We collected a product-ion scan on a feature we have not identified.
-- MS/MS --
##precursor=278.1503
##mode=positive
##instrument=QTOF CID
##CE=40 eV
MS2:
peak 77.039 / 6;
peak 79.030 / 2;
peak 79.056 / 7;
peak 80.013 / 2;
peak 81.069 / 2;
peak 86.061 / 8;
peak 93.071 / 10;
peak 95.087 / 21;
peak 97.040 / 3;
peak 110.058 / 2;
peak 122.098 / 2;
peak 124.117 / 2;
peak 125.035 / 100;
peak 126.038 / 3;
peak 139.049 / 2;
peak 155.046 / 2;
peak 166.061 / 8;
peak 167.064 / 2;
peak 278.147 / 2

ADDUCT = [M+H]+
FORMULA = C14H19N3O3
SMILES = CN(CC1CC=CCC1)C(=O)Cn1cc(C(=O)O)cn1
